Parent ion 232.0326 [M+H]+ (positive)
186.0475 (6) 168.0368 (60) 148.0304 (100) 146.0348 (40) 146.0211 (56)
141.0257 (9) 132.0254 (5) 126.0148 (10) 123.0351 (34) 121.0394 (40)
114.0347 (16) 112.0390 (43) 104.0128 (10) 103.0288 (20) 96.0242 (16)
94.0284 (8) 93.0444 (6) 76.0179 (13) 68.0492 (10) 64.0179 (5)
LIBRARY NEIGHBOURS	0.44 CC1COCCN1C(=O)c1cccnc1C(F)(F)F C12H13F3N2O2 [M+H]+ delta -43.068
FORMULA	C8H4F3N3O2
FRAGMENTS	168.0368 C7H4F2N3+; 148.0304 C7H3FN3+; 146.0348 C7H4N3O+; 103.0288 C6H3N2+
SMILES	O=C(O)c1nnc2c(C(F)(F)F)cccn12
INSTRUMENT	Orbitrap ID-X
COLLISION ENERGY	NCE 60
